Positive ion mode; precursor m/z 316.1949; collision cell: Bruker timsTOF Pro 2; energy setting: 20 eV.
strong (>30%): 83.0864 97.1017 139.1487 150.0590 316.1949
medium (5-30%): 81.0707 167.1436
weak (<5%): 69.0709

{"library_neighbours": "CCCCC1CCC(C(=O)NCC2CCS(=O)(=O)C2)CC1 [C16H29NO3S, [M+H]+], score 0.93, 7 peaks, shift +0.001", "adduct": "[M+H]+", "formula": "C16H29NO3S", "groups": "amide, sulfone", "smiles": "CCCCC1CCC(C(=O)NCCC2CS(=O)(=O)C2)CC1", "name": "4-butyl-N-[2-(1,1-dioxo-1lambda6-thietan-3-yl)ethyl]cyclohexane-1-carboxamide"}
